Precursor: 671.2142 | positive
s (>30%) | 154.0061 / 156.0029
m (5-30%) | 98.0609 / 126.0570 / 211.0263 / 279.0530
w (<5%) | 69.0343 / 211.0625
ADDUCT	[2M+H]+
FORMULA	C16H18ClN3O3
SMILES	O=C(CNC(=O)C1CC1)Nc1ccc(C(=O)NC2CC2)c(Cl)c1
INSTRUMENT	Bruker timsTOF Pro 2
COLLISION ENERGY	60 eV
CCS	250.1
